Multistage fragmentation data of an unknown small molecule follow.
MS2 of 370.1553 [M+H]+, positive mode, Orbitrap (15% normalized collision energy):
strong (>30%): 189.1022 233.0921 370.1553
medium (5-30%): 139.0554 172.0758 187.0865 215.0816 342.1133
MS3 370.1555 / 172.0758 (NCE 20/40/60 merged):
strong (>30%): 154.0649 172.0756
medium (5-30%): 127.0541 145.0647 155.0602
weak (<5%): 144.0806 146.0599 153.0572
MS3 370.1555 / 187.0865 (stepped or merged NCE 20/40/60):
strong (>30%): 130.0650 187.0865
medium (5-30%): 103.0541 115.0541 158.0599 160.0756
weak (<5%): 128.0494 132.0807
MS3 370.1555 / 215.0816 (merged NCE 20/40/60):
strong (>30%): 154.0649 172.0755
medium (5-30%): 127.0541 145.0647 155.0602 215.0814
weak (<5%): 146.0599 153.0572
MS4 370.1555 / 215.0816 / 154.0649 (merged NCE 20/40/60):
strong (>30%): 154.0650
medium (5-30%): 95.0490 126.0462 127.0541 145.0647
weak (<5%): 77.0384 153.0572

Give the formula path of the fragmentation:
C20H21FN3O3+, minus C9H11FN2O2 gives C11H10NO+
C20H21FN3O3+, minus C9H10FNO2 gives C11H11N2O+
C20H21FN3O3+, minus C8H10FNO gives C12H11N2O2+, minus CH3NO2 gives C11H8N+
- From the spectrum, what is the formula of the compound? C20H20FN3O3
- Best-matching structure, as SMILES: COc1cc(F)cc(CNC(=O)N2CCC3(C2)C(=O)Nc2ccccc23)c1
